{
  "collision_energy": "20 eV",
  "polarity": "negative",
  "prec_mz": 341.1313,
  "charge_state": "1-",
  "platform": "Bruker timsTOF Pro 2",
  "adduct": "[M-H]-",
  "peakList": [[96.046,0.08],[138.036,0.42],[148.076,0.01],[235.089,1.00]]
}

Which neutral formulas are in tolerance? C19H19FN2O3 (+1.8 ppm), C11H20F6N2O3 (+2.2 ppm), C9H17F3N8O3 (+2.9 ppm), C22H18N2O2 (+5.1 ppm), C14H25F2O5P (-6.4 ppm); 65 CHNOPSFCl formulas within 10 ppm
Proposed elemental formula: C19H19FN2O3
Ion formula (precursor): C19H18FN2O3-
Annotate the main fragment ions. 235.089 C12H12FN2O2-; 138.036 C7H5FNO-; 96.046 C5H6NO-
Resolved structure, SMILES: O=C(NCCC(=O)N1CCOc2ccccc2C1)c1cccc(F)c1
